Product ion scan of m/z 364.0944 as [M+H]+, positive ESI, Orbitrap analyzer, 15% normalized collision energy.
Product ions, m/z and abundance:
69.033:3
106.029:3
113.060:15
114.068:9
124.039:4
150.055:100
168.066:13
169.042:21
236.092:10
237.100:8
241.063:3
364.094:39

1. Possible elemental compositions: C18H18ClNO5 (-0.6 ppm), C9H11F6N7O2 (-2.0 ppm), C10H15F2N9S2 (+3.1 ppm), C25H11F2N (+3.2 ppm), C19H13N3O5 (+4.4 ppm); 57 CHNOPSFCl formulas within 5 ppm
2. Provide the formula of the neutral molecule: C18H18ClNO5
3. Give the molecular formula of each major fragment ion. 237.100 C12H15NO4+; 236.092 C12H14NO4+; 169.042 C9H10ClO+; 168.066 C8H10NO3+; 150.055 C8H8NO2+; 124.039 C6H6NO2+; 114.068 C6H10O2+; 113.060 C6H9O2+
4. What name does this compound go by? Etofibrate
5. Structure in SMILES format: CC(C)(Oc1ccc(Cl)cc1)C(=O)OCCOC(=O)c1cccnc1
